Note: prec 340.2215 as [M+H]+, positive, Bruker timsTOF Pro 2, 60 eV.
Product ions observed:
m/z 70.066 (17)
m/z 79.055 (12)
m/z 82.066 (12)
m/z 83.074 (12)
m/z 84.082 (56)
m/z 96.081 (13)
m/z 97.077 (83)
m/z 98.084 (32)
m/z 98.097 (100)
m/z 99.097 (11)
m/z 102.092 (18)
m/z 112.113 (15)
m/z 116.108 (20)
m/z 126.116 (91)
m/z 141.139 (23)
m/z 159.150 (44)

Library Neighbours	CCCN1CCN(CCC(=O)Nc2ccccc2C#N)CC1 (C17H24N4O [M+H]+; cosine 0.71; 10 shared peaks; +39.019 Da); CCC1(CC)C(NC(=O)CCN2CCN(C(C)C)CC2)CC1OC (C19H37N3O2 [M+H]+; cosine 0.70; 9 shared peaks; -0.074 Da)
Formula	C15H28F3N3O2
Groups	alcohol, tertiary amine, urea, piperazine, trifluoromethyl
Smiles	CCC(C)C(NC(=O)N1CCN(CC(C)O)CC1C)C(F)(F)F
